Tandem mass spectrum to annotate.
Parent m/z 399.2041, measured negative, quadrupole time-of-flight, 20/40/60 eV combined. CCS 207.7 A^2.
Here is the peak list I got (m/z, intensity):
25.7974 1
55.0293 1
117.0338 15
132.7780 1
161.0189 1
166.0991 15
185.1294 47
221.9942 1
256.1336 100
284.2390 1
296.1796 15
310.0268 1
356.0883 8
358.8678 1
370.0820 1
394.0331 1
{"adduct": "[M+HCOO]-", "neutral_mass": "354.2056", "precursor_ion": "C21H27N4O4-", "formula": "C20H26N4O2", "rdbe": "10", "groups": "amide; alcohol; benzene ring; piperidine", "smiles": "Cn1cnnc1CC1(O)CCCN(C(=O)Cc2cccc(C3CC3)c2)C1", "name": "2-(3-cyclopropylphenyl)-1-{3-hydroxy-3-[(4-methyl-4H-1,2,4-triazol-3-yl)methyl]piperidin-1-yl}ethan-1-one"}
